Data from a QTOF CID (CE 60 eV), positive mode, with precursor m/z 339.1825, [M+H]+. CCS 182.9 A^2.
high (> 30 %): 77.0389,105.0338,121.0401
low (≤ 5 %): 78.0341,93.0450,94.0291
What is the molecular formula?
C19H22N4O2
Structure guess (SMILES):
CN(C(=O)Nc1cccnc1)C1CCN(C(=O)c2ccccc2)CC1
